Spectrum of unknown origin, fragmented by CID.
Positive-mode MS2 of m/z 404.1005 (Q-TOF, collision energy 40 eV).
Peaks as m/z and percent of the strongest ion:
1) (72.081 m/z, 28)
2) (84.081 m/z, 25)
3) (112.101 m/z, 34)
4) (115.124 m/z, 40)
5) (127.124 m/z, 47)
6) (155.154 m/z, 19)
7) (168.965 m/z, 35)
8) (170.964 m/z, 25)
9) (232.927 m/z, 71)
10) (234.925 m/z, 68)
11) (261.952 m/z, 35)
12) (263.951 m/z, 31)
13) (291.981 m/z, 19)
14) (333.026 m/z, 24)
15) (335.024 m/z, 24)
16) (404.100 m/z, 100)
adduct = [M+H]+
fragments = 261.952 C8H9BrNO2S+; 232.927 C7H6BrO2S+; 168.965 C7H6Br+; 127.124 C7H15N2+; 115.124 C6H15N2+
formula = C16H26BrN3O2S
rdbe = 5
groups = tertiary amine; sulfonamide; benzene ring; piperazine; aryl bromide
smiles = N1(CCCNS(=O)(=O)c2ccc(Br)c(C)c2)CCN(CC)CC1
